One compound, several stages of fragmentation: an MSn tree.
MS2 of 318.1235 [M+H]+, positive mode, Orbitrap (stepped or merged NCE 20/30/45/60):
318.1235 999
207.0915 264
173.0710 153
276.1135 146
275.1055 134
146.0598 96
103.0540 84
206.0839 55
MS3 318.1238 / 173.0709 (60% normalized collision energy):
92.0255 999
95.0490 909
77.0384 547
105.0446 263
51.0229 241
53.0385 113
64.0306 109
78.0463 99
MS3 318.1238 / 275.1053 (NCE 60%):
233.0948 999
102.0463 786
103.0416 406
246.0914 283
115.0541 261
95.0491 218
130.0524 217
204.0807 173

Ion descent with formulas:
C19H16N3O2+, minus C2H3O gives C17H13N3O+
What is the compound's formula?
C19H15N3O2
Which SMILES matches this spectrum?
COc1cccc(-c2cc3nc(-c4ccccc4)cc(=O)n3[nH]2)c1
